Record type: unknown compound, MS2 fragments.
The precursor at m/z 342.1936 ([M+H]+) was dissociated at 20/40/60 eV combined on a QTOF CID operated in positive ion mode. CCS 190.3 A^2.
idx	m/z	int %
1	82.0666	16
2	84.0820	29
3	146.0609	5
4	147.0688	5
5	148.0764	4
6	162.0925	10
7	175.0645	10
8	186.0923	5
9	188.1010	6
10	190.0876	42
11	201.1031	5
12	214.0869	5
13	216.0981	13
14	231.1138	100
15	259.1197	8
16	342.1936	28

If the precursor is [M+H]+, then M = 342.1936 - 1.0073 = 341.1863 Da.
Elemental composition C18H23N5O2 (+3.4 ppm, RDBE 10), picked from 31 formulas within 10 ppm.
MS2 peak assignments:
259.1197 C13H15N4O2+, loss of C5H9N
162.0925 C10H12NO+, loss of C8H12N4O
148.0764 C9H10NO+, loss of C9H14N4O
147.0688 C7H7N4+, loss of C11H17NO2
146.0609 C9H8NO+, loss of C9H16N4O
84.0820 C5H10N+, loss of C13H14N4O2; tetrahydropyridinium (piperidine type)
82.0666 C5H8N+, loss of C13H16N4O2
Thus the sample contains 7-methyl-4-[5-methyl-1-(piperidin-4-yl)-1H-1,2,3-triazole-4-carbonyl]-3,4-dihydro-2H-1,4-benzoxazine (C18H23N5O2), drawn as Cc1ccc2c(c1)OCCN2C(=O)c1nnn(C2CCNCC2)c1C.
